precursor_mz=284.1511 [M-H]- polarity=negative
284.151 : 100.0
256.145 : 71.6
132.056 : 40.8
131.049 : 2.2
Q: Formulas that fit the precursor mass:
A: C15H27NS2 (-0.4 ppm), C15H19N5O (-2.0 ppm), C10H19F4N5 (+2.5 ppm), C7H21ClFN9 (-3.1 ppm); 7 CHNOPSFCl formulas within 5 ppm
Q: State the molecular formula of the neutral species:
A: C15H19N5O
Q: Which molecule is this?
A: 2-CYCLOHEXYL-N-[3-(1H-1,2,3,4-TETRAAZOL-1-YL)PHENYL]ACETAMIDE
Q: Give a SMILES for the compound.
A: O=C(CC1CCCCC1)Nc1cccc(-n2cnnn2)c1
Q: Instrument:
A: Orbitrap ID-X
Q: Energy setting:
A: NCE 20
